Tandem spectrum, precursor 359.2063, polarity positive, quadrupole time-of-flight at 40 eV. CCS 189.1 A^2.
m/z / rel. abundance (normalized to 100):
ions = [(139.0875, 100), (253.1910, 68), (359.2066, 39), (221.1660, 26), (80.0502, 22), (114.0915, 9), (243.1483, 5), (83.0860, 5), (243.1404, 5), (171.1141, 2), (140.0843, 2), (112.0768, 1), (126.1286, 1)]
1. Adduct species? [M+Na]+
2. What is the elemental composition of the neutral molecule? C17H28N4O3
3. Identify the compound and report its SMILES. C1C(OC)CN(CC(=O)N(C)C2CCCCC2)C1c1nnc(C)o1
